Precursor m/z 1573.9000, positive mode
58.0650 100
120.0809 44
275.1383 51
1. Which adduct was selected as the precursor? [M+H]+
2. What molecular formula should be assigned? C77H120N16O19
3. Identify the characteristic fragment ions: 120.0809 = phenylalanine immonium
4. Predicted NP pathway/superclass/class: Amino acids and Peptides > Oligopeptides > Linear peptides
5. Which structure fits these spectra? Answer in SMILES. CCC(C)(NC(=O)C(CCC(N)=O)NC(=O)C1CC(O)CN1C(=O)C(C)(C)NC(=O)C(C)(C)NC(=O)C(CC(C)C)NC(=O)CNC(=O)C(NC(=O)C(C)(C)NC(=O)C(C)(C)NC(=O)C(C)(C)NC(=O)C(Cc1ccccc1)NC(C)=O)C(C)C)C(=O)N1CC(O)CC1C(=O)NC(C)(C)C(=O)NC(CO)Cc1ccccc1
6. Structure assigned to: Emerimicin IV
7. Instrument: Orbitrap ID-X
8. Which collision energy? NCE 60%
